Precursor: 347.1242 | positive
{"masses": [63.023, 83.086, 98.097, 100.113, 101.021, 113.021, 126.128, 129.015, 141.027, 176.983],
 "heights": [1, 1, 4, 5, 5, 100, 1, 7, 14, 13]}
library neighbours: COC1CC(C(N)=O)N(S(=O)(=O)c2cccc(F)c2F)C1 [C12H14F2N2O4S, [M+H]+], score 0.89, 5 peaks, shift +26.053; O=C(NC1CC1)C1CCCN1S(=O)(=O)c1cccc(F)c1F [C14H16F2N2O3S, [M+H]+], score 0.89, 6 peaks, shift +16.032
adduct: [M+H]+
neutral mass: 346.1163
formula: C15H20F2N2O3S
smiles: CC(NS(=O)(=O)c1cc(F)ccc1F)C(=O)N1CCCCC1C
instrument: Bruker timsTOF Pro 2
collision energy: 60 eV
ccs: 173.3
